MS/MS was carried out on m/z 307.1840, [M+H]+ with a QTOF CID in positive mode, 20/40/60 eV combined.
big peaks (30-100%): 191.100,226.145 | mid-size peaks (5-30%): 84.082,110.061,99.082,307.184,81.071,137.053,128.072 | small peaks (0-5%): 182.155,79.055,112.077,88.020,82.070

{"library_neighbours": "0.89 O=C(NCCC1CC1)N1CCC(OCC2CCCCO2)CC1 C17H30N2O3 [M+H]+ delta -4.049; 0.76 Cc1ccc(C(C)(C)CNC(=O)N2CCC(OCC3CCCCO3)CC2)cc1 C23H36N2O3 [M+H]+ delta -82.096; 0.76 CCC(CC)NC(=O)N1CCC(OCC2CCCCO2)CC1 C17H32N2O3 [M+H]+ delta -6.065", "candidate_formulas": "C14H27FN2O2S (-3.3 ppm), C14H24F2N2O3 (+4.0 ppm), C22H23F (-5.4 ppm); 20 CHNOPSFCl formulas within 10 ppm", "formula": "C14H24F2N2O3", "diagnostic_ions": "84.082 = tetrahydropyridinium (piperidine type)", "smiles": "O=C(NCC(F)F)N1CCC(OCC2CCCCO2)CC1"}
